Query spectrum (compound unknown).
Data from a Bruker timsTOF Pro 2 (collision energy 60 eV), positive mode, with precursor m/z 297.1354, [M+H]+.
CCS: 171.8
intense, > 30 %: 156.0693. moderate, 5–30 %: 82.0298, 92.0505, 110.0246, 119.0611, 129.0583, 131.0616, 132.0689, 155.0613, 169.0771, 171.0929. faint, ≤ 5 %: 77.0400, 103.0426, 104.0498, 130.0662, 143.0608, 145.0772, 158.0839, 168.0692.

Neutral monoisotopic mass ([M+H]+): 297.1354 - 1.0073 = 296.1281 Da
We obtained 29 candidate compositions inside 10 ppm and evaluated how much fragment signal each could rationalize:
C16H16N4O2 +2.7 ppm, 98%
C9H13FN10O +7.9 ppm, 95%
C11H14F2N8 -9.5 ppm, 91%
C9H13FN10O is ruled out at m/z 110.0246, a fragment that C16H16N4O2 explains as C5H4NO2+.
The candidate C16H16N4O2 wins on explained fragment intensity; error +2.7 ppm, RDBE 11.
Which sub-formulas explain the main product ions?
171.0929 C11H11N2+, loss of C5H6N2O2
169.0771 C11H9N2+, loss of C5H8N2O2
156.0693 C10H8N2+, loss of C6H9N2O2
155.0613 C10H7N2+, loss of C6H10N2O2
132.0689 C8H8N2+, loss of C8H9N2O2
131.0616 C8H7N2+, loss of C8H10N2O2
119.0611 C7H7N2+, loss of C9H10N2O2
110.0246 C5H4NO2+, loss of C11H13N3
82.0298 C4H4NO+, loss of C12H13N3O
Explained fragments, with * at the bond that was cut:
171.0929 *CCCC(*)c1nc2ccccc2[nH]1
169.0771 *CCCC(*)c1nc2ccccc2[nH]1
156.0693 *CCC(*)c1nc2ccccc2[nH]1
155.0613 *CCC(*)c1nc2ccccc2[nH]1
So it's Cc1cc(C(=O)N2CCCC2c2nc3ccccc3[nH]2)on1, which fits C16H16N4O2.
